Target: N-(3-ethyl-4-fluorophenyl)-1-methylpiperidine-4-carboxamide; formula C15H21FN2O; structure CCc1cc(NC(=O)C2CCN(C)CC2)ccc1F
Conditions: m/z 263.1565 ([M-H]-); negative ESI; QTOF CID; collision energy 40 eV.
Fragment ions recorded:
small peaks, below 5%: m/z 90.0353 [C6H4N-] 123.0478 [C7H6FN-] 150.0349
mid-size peaks, 5-30%: m/z 110.0420 [C6H5FN-] 248.1321 [C14H17FN2O-]
big peaks, above 30% of base peak: m/z 138.0720 [C8H9FN-] 263.1571 [C15H20FN2O-]
